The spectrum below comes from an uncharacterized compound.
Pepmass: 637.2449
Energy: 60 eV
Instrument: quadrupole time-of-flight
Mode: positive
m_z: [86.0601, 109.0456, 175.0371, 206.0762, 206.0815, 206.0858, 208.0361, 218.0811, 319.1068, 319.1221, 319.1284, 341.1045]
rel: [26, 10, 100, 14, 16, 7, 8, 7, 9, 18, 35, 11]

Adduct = [2M+H]+
Neutral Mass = 318.1191
Precursor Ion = C28H35F6N4O6+
Fragments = 218.0811 C12H12NO3+, 206.0815 C11H12NO3+, 86.0601 C4H8NO+
Formula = C14H17F3N2O3
Rdbe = 6
Groups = amide; secondary amine; benzene ring; morpholine; trifluoromethyl
Smiles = C(F)(F)(F)Oc1ccccc1CN(C)C(=O)C1CNCCO1
Name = N-methyl-N-{[2-(trifluoromethoxy)phenyl]methyl}morpholine-2-carboxamide
